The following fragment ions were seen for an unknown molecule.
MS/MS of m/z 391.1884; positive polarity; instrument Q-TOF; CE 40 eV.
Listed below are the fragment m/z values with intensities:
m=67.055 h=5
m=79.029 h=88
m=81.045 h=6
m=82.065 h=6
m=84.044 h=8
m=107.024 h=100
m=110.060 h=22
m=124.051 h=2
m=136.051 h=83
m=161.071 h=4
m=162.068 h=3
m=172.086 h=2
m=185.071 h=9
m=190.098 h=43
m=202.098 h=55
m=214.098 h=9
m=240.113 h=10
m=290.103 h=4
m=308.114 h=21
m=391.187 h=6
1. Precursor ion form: [M+H]+
2. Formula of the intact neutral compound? C21H22N6O2
3. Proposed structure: Cc1cc(Oc2ccccc2)nc(NC2CCN(C(=O)c3cnccn3)CC2)n1
